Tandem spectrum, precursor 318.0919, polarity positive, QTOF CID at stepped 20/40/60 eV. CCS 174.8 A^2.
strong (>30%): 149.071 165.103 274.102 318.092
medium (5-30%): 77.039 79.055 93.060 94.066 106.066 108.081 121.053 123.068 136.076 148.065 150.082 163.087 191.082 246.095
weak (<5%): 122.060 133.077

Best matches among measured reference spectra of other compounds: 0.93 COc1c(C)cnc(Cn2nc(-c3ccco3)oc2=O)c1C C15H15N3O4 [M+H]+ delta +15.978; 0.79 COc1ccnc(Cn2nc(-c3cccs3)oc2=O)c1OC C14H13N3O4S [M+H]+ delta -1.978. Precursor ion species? [M+H]+. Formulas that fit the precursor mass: C7H17ClFN7O2S (+2.9 ppm), C15H15N3O3S (+3.8 ppm), C18H11F4N (+5.9 ppm), C10H13F2N7OS (-7.6 ppm), C8H18ClFN5O3P (+8.3 ppm); 62 CHNOPSFCl formulas within 10 ppm. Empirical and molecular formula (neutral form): C15H15N3O3S. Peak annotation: 274.102 C14H16N3OS+; 136.076 C8H10NO+; 106.066 C7H8N+. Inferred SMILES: COc1c(C)cnc(Cn2nc(-c3cccs3)oc2=O)c1C. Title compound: 3-[(4-methoxy-3,5-dimethylpyridin-2-yl)methyl]-5-(thiophen-2-yl)-2,3-dihydro-1,3,4-oxadiazol-2-one.
